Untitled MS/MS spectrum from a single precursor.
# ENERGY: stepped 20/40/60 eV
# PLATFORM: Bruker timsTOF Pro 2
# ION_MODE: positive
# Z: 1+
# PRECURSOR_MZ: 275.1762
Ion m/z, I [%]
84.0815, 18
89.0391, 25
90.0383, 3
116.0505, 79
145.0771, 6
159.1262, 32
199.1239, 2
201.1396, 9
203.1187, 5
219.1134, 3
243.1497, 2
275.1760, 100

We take [M+H]+, so the intact neutral weighs 275.1762 - 1.0073 = 274.1689 Da.
Formula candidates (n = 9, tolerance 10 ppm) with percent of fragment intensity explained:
C13H23FN2O3 -1.3 ppm, 28%
C16H22N2O2 +2.9 ppm, 99%
C13H26N2O2S -9.4 ppm, 29%
C16H22N2O2 is favoured by the fragmentation data (+2.9 ppm; RDBE 7).
Assign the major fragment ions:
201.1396 C13H17N2+, loss of C3H6O2
159.1262 C8H17NO2+, loss of C8H6N
116.0505 C8H6N+, loss of C8H17NO2
89.0391 C7H5+, loss of C9H18N2O2
84.0815 C5H10N+, loss of C11H13NO2
Structure: COCC1CN(Cc2ccc(C#N)cc2)CC(C)(C)O1 (C16H22N2O2).
